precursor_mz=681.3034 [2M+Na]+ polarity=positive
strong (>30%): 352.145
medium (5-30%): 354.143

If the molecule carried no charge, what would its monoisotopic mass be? 329.1562
What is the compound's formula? C18H23N3OS
What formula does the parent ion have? C36H46N6NaO2S2+
Which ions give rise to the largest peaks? 352.145 C18H23N3NaOS+
Instrument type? Bruker timsTOF Pro 2
Which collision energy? 40 eV
CCS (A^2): 259.6
